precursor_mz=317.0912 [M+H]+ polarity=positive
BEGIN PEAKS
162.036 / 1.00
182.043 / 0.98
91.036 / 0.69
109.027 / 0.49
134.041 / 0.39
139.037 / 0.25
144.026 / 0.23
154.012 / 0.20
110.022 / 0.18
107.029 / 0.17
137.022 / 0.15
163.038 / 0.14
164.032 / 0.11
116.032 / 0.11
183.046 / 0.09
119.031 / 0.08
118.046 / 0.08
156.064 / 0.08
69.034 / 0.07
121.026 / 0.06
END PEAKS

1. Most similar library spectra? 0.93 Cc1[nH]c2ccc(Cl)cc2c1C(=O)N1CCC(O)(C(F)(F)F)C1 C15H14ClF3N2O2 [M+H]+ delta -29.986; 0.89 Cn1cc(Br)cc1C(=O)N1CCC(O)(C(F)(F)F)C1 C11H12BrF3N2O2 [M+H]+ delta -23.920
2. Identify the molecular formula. C14H12F4N2O2
3. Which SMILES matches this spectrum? O=C(c1cc2c(F)cccc2[nH]1)N1CCC(O)(C(F)(F)F)C1
4. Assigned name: 1-(4-fluoro-1H-indole-2-carbonyl)-3-(trifluoromethyl)pyrrolidin-3-ol
5. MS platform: Bruker timsTOF Pro 2
6. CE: 40 eV
7. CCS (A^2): 166.7
